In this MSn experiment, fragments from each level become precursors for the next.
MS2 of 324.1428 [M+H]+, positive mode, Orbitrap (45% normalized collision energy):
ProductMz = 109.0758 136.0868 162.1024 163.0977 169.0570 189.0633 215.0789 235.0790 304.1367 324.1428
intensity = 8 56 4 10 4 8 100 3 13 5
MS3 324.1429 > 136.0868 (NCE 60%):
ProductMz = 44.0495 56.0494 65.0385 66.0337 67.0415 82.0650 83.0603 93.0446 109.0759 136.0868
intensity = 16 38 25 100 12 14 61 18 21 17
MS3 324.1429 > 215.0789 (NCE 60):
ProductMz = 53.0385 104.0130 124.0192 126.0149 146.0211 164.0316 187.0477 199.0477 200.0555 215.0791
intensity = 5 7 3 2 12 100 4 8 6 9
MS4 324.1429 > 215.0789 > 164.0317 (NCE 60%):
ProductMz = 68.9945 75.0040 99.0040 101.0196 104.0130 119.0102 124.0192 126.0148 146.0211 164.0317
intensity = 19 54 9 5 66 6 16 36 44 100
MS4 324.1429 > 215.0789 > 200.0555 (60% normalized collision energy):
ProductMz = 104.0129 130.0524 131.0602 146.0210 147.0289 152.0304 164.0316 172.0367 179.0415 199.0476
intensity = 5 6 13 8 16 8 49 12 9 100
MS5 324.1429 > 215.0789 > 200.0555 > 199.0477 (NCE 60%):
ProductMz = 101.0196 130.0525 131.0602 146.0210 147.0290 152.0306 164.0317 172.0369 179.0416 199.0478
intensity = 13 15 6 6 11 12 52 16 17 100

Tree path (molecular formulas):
C15H17F3N5+ -(C8H7F3N2)-> C7H10N3+
C15H17F3N5+ -(C5H7N3)-> C10H10F3N2+ -(CH6FN)-> C9H4F2N+
C15H17F3N5+ -(C5H7N3)-> C10H10F3N2+ -(CH3)-> C9H7F3N2+ -(H)-> C9H6F3N2+
1. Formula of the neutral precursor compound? C15H16F3N5
2. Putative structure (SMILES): Cc1cncnc1N1CCN(c2ccc(C(F)(F)F)cn2)CC1
